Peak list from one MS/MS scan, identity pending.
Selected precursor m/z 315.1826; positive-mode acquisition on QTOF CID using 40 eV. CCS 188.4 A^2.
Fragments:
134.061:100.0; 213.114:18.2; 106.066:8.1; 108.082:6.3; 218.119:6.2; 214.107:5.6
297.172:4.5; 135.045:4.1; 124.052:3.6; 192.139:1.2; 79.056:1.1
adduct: [M+H]+
formula: C17H22N4O2
smiles: c1(NC(=O)c2ccc(NC(=O)CC(C)C)c(C)c2)cc(C)n[nH]1
